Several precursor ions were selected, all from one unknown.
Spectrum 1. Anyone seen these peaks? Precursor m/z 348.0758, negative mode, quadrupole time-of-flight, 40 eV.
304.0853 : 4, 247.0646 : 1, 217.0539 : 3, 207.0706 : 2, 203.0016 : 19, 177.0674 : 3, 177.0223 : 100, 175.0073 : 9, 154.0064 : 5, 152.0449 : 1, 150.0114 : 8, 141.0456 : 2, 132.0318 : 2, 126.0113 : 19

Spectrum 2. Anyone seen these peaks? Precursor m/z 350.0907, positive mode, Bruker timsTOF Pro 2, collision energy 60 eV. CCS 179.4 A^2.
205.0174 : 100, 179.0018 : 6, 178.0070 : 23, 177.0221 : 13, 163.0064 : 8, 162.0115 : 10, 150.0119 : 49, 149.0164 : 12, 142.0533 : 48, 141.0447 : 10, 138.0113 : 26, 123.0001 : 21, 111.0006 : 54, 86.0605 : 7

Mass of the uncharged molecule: 349.0831 from 348.0758 as [M-H]-, 349.0834 from 350.0907 as [M+H]+.
{"formula": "C16H16ClN3O4", "fragments": "from the [M+H]+ precursor, 205.0174 C10H6ClN2O+, 177.0221 C9H6ClN2+, 162.0115 C9H5ClN+, 142.0533 C9H6N2+, 111.0006 C6H4Cl+", "smiles": "O=C(O)CC1CN(C(=O)c2cnn(-c3cccc(Cl)c3)c2)CCO1"}
